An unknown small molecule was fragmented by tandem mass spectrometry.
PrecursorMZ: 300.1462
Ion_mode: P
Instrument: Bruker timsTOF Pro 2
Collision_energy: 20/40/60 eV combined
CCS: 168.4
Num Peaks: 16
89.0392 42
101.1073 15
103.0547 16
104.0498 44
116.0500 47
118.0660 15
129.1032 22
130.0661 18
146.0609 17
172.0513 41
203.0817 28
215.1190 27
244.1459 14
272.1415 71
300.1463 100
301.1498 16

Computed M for [M+H]+: 300.1462 - 1.0073 = 299.1389
Of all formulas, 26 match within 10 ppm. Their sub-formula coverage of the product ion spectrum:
C12H18FN5O3 -1.5 ppm, 80%
C15H17N5O2 +2.3 ppm, 96%
C13H22N3O3P -3.2 ppm, 74%
C10H18ClN9 +5.2 ppm, 88%
C10H15F2N9 -9.8 ppm, 85%
The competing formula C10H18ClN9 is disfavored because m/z 129.1032, explained by C15H17N5O2 as C6H13N2O+, is not a subformula ion of it.
C15H17N5O2 was retained as the molecular formula: +2.3 ppm, RDBE 10, best fragment agreement.
Subformula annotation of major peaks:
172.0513 C9H6N3O+, loss of C6H12N2O
129.1032 C6H13N2O+, loss of C9H5N3O
101.1073 C5H13N2+, loss of C10H5N3O2
Substructure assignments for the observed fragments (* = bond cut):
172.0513 *C(=O)c1nn[nH]c1-c1ccccc1
129.1032 *N1CCCN(C)C(=O)C1
Confirmed: CN1CCCN(C(=O)c2nn[nH]c2-c2ccccc2)CC1=O (C15H17N5O2).
Remember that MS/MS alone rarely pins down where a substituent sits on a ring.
